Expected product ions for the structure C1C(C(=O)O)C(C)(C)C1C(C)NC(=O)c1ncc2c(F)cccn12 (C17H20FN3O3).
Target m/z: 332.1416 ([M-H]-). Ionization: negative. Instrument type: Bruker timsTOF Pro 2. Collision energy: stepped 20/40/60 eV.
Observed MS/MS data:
88.019 : 3; 115.029 : 6; 135.036 : 43; 152.108 : 6; 196.098 : 47; 332.142 : 100
